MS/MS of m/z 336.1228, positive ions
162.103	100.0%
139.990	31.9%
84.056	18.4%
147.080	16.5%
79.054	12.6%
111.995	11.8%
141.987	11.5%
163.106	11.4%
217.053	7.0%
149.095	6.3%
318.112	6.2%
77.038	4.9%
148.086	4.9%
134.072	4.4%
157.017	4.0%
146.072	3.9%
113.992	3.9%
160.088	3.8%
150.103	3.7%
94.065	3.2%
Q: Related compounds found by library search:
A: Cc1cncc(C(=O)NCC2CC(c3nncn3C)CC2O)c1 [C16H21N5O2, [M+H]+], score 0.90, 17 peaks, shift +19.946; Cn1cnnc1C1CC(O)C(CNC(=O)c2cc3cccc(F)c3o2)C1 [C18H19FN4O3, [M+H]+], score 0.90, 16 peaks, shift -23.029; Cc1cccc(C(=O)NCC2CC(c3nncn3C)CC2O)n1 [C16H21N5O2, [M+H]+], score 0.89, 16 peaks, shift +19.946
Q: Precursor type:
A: [M+H]+
Q: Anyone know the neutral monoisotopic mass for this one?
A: 335.1149
Q: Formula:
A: C15H18ClN5O2
Q: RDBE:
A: 9
Q: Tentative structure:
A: Cn1cnnc1C1CC(O)C(CNC(=O)c2cncc(Cl)c2)C1
Q: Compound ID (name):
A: 5-chloro-N-{[(1R,2R,4S)-2-hydroxy-4-(4-methyl-4H-1,2,4-triazol-3-yl)cyclopentyl]methyl}pyridine-3-carboxamide
Q: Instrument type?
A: Bruker timsTOF Pro 2
Q: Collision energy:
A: 40 eV
Q: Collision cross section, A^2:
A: 180.3
